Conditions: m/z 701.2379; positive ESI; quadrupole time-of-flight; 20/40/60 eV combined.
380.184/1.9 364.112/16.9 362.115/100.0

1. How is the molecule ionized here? [2M+Na]+
2. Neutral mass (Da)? 339.1237
3. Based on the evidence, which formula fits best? C17H22ClNO4
